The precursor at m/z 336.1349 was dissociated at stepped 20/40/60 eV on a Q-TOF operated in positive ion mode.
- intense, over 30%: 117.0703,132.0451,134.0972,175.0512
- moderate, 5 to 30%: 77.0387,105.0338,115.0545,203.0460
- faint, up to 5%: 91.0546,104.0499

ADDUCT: [M+H]+
NEUTRAL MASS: 335.1270
PRECURSOR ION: C19H18N3O3+
FRAGMENTS: 203.0460 C10H7N2O3+, 175.0512 C9H7N2O2+, 134.0972 C9H12N+, 132.0451 C8H6NO+, 117.0703 C9H9+, 115.0545 C9H7+, 104.0499 C7H6N+, 77.0387 C6H5+
FORMULA: C19H17N3O3
SMILES: CC1c2ccccc2CN1C(=O)Cn1c(=O)[nH]c(=O)c2ccccc21
NAME: 1-{2-[(1S)-1-methyl-2,3-dihydro-1H-isoindol-2-yl]-2-oxoethyl}-1,2,3,4-tetrahydroquinazoline-2,4-dione
